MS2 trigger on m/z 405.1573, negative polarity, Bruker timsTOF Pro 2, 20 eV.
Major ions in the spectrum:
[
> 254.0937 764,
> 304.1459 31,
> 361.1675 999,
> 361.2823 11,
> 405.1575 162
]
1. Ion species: [M-H]-
2. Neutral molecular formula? C22H22N4O4
3. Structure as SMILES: CN(C(=O)C1CCN(C(=O)c2ccc3[nH]nc(C(=O)O)c3c2)CC1)c1ccccc1
